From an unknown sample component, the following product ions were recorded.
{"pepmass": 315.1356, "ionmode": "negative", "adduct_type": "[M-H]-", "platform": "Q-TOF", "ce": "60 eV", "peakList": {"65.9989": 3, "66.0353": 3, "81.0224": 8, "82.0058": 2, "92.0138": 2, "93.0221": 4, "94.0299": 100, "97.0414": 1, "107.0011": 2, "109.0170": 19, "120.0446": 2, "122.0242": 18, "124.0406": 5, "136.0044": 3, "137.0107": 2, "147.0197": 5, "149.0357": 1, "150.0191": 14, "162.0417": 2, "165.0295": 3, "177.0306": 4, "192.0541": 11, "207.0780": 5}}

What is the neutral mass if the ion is [M-H]-? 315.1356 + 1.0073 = 316.1429 Da.
Got 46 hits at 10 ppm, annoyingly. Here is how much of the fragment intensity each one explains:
C10H20N8O2S -0.4 ppm, 99%
C17H20N2O4 +1.8 ppm, 99%
C12H21ClN6O2 +4.5 ppm, 97%
C11H21N6O3P +5.1 ppm, 100%
C10H17FN8O3 +6.7 ppm, 100%
Tied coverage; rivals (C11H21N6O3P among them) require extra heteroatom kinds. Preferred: C17H20N2O4, +1.8 ppm, RDBE 9.
Major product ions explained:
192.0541 C9H8N2O3-, loss of C8H11O
150.0191 C7H4NO3-, loss of C10H15NO
124.0406 C6H6NO2-, loss of C11H13NO2
122.0242 C6H4NO2-, loss of C11H15NO2
109.0170 C5H3NO2-, loss of C12H16NO2
94.0299 C5H4NO-, loss of C12H15NO3
81.0224 C4H3NO-, loss of C13H16NO3
Matched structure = N-[1-(4-hydroxyphenyl)propan-2-yl]-4-methoxy-N-methyl-6-oxo-1,6-dihydropyridine-3-carboxamide, C17H20N2O4, COc1cc(=O)[nH]cc1C(=O)N(C)C(C)Cc1ccc(O)cc1
